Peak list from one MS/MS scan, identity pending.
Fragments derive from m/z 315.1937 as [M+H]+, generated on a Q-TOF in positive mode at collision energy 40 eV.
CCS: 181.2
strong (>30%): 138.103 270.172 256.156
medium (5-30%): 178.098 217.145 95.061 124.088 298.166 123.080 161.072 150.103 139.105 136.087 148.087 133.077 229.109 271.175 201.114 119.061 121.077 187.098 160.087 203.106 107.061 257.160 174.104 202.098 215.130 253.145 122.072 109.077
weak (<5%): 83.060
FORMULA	C16H22N6O
SMILES	c1(NC2CCC(=O)NC2c2cnn(C)c2)ccnc(C(C)C)n1
